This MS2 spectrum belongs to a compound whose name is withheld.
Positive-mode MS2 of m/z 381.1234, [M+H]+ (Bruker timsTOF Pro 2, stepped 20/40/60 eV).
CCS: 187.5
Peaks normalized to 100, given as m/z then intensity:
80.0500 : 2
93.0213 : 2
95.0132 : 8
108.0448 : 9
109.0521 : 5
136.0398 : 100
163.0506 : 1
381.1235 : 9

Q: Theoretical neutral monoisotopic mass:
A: 380.1154
Q: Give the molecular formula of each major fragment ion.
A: 136.0398 C7H6NO2+, 108.0448 C6H6NO+
Q: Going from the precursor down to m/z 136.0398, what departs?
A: C9H15N3O3S
Q: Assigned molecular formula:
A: C16H20N4O5S
Q: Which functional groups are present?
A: amide; methoxy; sulfonamide; pyridine; piperazine
Q: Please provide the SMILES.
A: COc1ccc(C(=O)N2CCN(S(=O)(=O)c3c(C)noc3C)CC2)cn1
